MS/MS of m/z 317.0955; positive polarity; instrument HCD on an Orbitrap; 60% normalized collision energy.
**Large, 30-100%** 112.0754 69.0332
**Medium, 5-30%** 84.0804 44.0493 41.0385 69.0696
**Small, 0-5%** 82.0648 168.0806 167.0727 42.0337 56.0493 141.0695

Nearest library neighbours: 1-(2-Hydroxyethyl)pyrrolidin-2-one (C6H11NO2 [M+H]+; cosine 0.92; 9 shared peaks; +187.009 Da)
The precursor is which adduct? [M+H]+
Assigned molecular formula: C16H16N2O3S
Q: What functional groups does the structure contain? lactam; aniline nitrogen; sulfonamide; benzene ring
Please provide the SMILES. O=C1CCCN1CCN1c2cccc3cccc(c23)S1(=O)=O
